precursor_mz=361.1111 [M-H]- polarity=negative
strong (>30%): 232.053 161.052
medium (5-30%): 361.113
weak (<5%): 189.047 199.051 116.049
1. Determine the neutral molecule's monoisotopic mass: 362.1179
2. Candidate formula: C20H15FN4O2
3. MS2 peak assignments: 232.053 C11H7FN3O2-; 199.051 C11H7N2O2-; 189.047 C10H6FN2O-; 161.052 C9H6FN2-
4. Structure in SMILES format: N#Cc1ccc(CCNC(=O)C(=O)Nc2cnc3c(F)cccc3c2)cc1
5. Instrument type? Bruker timsTOF Pro 2
6. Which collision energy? 20 eV
7. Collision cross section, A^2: 194.3
